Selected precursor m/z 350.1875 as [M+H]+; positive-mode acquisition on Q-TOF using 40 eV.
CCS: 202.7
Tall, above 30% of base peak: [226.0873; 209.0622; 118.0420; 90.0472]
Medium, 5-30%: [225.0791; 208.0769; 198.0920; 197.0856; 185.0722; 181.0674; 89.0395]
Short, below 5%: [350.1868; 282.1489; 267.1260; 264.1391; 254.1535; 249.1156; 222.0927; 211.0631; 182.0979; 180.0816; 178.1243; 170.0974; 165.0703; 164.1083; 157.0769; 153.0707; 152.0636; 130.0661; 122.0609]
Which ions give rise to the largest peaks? 226.0873 C14H12NO2+, 209.0622 C14H9O2+, 198.0920 C13H12NO+, 90.0472 C7H6+, 89.0395 C7H5+. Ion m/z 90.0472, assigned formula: C7H6+. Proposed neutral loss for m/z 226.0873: C7H12N2. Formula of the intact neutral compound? C21H23N3O2. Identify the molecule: N-(5-tert-butyl-2-hydroxyphenyl)-3-[(1H-imidazol-1-yl)methyl]benzamide. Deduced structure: CC(C)(C)c1ccc(O)c(NC(=O)c2cccc(Cn3ccnc3)c2)c1.
